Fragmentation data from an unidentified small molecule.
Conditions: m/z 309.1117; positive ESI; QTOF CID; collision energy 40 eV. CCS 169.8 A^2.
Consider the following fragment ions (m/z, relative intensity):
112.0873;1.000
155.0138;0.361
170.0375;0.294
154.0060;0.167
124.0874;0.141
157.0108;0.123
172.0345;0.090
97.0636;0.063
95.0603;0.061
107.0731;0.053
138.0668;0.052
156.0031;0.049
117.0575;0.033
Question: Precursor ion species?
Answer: [M+H]+
Question: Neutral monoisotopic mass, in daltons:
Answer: 308.1040
Question: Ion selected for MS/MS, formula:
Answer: C14H18ClN4O2+
Question: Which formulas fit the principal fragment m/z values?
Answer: 170.0375 C8H9ClNO+; 154.0060 C7H5ClNO+; 124.0874 C6H10N3+; 112.0873 C5H10N3+; 95.0603 C5H7N2+
Question: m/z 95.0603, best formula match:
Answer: C5H7N2+
Question: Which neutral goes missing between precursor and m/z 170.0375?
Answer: C6H9N3O
Question: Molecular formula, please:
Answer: C14H17ClN4O2
Question: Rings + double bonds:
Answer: 8
Question: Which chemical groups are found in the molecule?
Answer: amide; methoxy; aniline nitrogen; benzene ring; pyrazole; aryl chloride
Question: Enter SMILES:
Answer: COc1c(Cl)cccc1NCC(=O)Nc1cc(C)nn1C
